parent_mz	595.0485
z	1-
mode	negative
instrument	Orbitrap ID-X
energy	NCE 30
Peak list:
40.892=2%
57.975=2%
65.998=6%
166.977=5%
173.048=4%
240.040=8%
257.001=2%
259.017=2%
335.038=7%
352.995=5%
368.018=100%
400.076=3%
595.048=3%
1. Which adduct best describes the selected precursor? [M-H]-
2. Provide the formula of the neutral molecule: C23H13F9N4O3S
3. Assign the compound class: Phenylpropanoids and polyketides > Cinnamic acids and derivatives > Cinnamic acid amides
4. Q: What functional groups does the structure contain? amide; methoxy; nitrile; benzene ring; trifluoromethyl
5. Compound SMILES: COc1cc(C=C(C#N)C(=O)Nc2nnc(C(F)(F)F)s2)ccc1OCc1ccc(C(F)(F)F)cc1C(F)(F)F
